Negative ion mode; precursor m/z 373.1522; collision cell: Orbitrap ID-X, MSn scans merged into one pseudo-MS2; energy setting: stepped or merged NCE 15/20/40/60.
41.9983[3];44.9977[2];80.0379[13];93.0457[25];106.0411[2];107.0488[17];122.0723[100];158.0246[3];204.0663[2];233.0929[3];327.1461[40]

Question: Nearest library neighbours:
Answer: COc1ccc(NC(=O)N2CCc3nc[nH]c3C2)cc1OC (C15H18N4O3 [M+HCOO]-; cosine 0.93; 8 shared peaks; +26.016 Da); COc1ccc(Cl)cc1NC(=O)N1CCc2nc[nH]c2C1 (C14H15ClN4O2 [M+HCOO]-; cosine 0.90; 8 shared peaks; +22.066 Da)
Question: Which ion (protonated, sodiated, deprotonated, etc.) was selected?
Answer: [M+HCOO]-
Question: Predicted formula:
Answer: C17H20N4O3
Question: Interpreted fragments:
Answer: 327.1461 C17H19N4O3-; 233.0929 C12H13N2O3-; 122.0723 C6H8N3-; 107.0488 C5H5N3-; 93.0457 C5H5N2-; 80.0379 C4H4N2-; 41.9983 CNO-
Question: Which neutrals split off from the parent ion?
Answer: CH2O2 (formic acid from the adduct) to 327.1461
Question: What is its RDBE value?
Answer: 10
Question: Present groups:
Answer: ester, urea, benzene ring, imidazole
Question: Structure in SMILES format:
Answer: CCOC(=O)Cc1ccc(NC(=O)N2CCc3nc[nH]c3C2)cc1
Question: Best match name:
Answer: ETHYL 2-[4-({1H,4H,5H,6H,7H-IMIDAZO[4,5-C]PYRIDINE-5-CARBONYL}AMINO)PHENYL]ACETATE
